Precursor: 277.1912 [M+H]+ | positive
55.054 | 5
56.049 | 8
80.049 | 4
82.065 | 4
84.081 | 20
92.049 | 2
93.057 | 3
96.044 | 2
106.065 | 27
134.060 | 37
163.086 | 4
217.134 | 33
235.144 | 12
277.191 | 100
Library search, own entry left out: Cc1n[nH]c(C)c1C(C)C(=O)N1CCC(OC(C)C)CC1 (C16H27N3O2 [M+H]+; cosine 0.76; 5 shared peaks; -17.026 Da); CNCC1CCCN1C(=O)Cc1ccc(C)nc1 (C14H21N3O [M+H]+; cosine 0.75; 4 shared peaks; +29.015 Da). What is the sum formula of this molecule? C16H24N2O2. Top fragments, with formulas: 217.134 C13H17N2O+, 134.060 C8H8NO+, 106.065 C7H8N+. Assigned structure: CC(C)OC1CCN(C(=O)CCc2cccnc2)CC1. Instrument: Orbitrap ID-X, MSn scans merged into one pseudo-MS2. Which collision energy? merged NCE 15/20/30/40/60.
